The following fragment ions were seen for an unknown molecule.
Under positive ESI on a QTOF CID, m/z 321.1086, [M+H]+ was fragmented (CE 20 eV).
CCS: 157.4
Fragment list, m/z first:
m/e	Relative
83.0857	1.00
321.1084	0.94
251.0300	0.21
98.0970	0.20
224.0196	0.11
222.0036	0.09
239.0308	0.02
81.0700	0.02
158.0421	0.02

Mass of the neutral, [M+H]+ basis: 321.1086 - 1.0073 = 320.1013 Da
Formula: C13H18F2N2O3S, +2.2 ppm, RDBE 5 (one of 71 candidates at 10 ppm).
Proposed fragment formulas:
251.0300 C8H9F2N2O3S+, loss of C5H10
224.0196 C7H8F2NO3S+, loss of C6H11N
222.0036 C7H6F2NO3S+, loss of C6H13N
98.0970 C6H12N+, loss of C7H7F2NO3S
83.0857 C6H11+, loss of C7H8F2N2O3S
So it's CC1(C)CCCN1S(=O)(=O)c1cccnc1OCC(F)F, which fits C13H18F2N2O3S.
